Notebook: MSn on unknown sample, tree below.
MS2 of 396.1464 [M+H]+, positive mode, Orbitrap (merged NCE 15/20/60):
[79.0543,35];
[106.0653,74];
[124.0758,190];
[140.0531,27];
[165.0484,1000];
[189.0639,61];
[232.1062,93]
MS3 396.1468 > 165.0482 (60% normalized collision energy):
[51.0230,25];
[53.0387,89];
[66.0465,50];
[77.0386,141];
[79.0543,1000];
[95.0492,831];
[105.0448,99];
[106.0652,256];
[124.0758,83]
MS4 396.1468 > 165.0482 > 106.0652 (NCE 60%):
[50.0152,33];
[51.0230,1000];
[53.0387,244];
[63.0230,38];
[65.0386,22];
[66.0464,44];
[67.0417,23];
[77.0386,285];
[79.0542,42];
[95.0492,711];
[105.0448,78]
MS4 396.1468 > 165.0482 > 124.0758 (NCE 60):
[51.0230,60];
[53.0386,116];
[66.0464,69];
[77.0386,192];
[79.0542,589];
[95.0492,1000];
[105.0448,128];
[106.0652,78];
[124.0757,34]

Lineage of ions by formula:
C18H21F3N5S+ -(C10H12F3N3)-> C8H9N2S+ -(CHNS)-> C7H8N+
What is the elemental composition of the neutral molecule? C18H20F3N5S. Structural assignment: Cc1cc(C)nc(NC(=S)N2CCN(c3ccc(C(F)(F)F)cn3)CC2)c1.
